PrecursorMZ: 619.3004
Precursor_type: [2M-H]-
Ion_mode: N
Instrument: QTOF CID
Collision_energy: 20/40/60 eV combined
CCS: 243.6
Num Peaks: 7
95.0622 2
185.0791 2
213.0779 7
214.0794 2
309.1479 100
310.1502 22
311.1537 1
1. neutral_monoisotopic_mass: 310.1542
2. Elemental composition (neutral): C16H18N6O
3. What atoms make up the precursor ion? C32H35N12O2-
4. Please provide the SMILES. Cc1cc(C(=O)Nc2cccc(-c3nnc(C)n3C)c2)n(C)n1
